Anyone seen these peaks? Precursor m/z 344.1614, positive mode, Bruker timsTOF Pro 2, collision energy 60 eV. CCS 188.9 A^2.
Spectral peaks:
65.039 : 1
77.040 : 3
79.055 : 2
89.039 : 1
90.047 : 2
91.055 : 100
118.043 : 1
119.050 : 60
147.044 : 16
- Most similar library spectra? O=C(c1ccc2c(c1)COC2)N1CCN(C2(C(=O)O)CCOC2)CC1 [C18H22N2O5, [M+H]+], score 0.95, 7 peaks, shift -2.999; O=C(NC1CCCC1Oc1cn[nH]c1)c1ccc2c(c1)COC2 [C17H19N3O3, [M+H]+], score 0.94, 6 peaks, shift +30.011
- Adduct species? [M+H]+
- Possible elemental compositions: C18H21N3O4 (+2.7 ppm), C9H26N7O3PS (-4.1 ppm), C16H20F3N3O2 (+9.8 ppm); 51 CHNOPSFCl formulas within 10 ppm
- MolecularFormula: C18H21N3O4
- Exercise: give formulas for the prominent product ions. 147.044 C9H7O2+; 119.050 C8H7O+; 91.055 C7H7+
- Characteristic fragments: 91.055 = benzyl/tropylium; 77.040 = phenyl
- What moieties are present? amide; alcohol; benzene ring
- What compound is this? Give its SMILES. Cc1noc(C2CC(O)C(CNC(=O)c3ccc4c(c3)COC4)C2)n1
